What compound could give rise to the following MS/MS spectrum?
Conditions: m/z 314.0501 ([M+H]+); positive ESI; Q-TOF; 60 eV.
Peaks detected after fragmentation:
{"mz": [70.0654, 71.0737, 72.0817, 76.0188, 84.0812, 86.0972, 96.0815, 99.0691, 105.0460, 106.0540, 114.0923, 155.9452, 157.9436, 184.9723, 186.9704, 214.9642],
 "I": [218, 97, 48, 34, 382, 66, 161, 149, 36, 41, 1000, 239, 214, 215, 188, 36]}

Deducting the [M+H]+ adduct from the precursor gives 314.0501 - 1.0073 = 313.0428 Da.
Elemental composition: C12H16BrN3O2, +0.7 ppm, RDBE 6.
The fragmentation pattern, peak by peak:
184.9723 C6H6BrN2+, loss of C6H11NO2
155.9452 C5H3BrN+, loss of C7H14N2O2
114.0923 C6H12NO+, loss of C6H5BrN2O
99.0691 C5H9NO+, loss of C7H8BrN2O
96.0815 C6H10N+, loss of C6H7BrN2O2
84.0812 C5H10N+, loss of C7H7BrN2O2
70.0654 C4H8N+, loss of C8H9BrN2O2
The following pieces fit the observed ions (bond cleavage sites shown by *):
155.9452 *c1ccc(Br)cn1
114.0923 *CN1CCOC(C)C1
99.0691 *N1CCOC(C)C1
Structure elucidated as CC1CN(CC(=O)Nc2ccc(Br)cn2)CCO1; its formula is C12H16BrN3O2.
